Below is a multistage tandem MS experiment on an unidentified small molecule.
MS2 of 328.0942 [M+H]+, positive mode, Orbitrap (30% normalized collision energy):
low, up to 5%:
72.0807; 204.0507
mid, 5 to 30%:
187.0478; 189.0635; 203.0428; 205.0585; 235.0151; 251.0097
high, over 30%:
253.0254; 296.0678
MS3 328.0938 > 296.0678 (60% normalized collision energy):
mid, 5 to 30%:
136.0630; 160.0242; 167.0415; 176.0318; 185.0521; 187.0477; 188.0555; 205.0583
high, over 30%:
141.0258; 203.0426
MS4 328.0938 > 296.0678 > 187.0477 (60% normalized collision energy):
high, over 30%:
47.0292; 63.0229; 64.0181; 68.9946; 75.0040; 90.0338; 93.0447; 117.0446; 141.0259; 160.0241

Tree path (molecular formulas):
C11H17F3N3O3S+ -(CH4O)-> C10H13F3N3O2S+ -(C2H7NO2S)-> C8H6F3N2+
- Top-ranked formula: C11H16F3N3O3S
- Annotation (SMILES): S(=O)(=O)(NCC)c1ccc(C(F)(F)F)nc1NCCOC
